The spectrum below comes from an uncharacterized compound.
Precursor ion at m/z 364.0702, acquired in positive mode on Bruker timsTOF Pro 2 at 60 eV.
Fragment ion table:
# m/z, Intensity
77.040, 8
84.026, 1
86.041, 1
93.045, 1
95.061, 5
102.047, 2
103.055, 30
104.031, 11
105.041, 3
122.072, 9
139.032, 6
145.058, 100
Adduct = [M+H]+
Formula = C14H16ClF2N3O2S
Groups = sulfonamide, benzene ring, pyrazole, aryl chloride
Smiles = Cn1cc(C(F)F)c(CNS(=O)(=O)CCc2cccc(Cl)c2)n1
Name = 2-(3-chlorophenyl)-N-{[4-(difluoromethyl)-1-methyl-1H-pyrazol-3-yl]methyl}ethane-1-sulfonamide
